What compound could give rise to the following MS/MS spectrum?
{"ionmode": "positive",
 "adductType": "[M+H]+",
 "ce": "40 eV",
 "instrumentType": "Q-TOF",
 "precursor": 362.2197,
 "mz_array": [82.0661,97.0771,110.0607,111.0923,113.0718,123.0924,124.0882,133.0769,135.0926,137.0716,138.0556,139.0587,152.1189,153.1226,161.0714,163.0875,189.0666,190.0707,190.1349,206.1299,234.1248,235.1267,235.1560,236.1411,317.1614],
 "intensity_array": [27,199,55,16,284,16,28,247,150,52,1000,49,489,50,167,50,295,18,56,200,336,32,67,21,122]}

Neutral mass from [M+H]+: 362.2197 - 1.0073 = 361.2124 Da.
There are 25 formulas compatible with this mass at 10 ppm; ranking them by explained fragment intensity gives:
C18H27N5O3 +2.9 ppm, 96%
C16H26F3N5O +9.6 ppm, 94%
C12H28N9O2P +5.7 ppm, 90%
C13H25F2N9O -7.2 ppm, 90%
Going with C18H27N5O3 here - most fragments fit it, +2.9 ppm off, RDBE 8.
Fragment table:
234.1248 C12H16N3O2+, loss of C6H12N2O
206.1299 C11H16N3O+, loss of C7H12N2O2
189.0666 C10H9N2O2+, loss of C8H19N3O
161.0714 C9H9N2O+, loss of C9H19N3O2
152.1189 C8H14N3+, loss of C10H14N2O3
138.0556 C7H8NO2+, loss of C11H20N4O
133.0769 C8H9N2+, loss of C10H19N3O3
113.0718 C5H9N2O+, loss of C13H19N3O2
97.0771 C5H9N2+, loss of C13H19N3O3
Substructures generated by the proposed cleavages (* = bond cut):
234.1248 *C(=O)C1CC(=O)N(CC)C1c1nccn1CC
206.1299 *C1CC(=O)N(CC)C1c1nccn1CC
152.1189 *C(c1nccn1CC)N(*)CC
138.0556 *C(=O)C1CC(=O)N(CC)C1*
Candidate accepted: CCN1C(=O)CC(C(=O)N2CCN(C(C)=O)CC2)C1c1nccn1CC, C18H27N5O3.
